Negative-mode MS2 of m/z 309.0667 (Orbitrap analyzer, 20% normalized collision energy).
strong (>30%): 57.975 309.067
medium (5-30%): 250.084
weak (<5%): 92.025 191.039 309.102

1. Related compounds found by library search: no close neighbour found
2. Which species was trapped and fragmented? [M-H]-
3. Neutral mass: 310.0749
4. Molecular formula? C13H10N8S
5. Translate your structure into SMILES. Cn1c(Sc2ncc(C#N)c(N)n2)nnc1-c1ccncc1
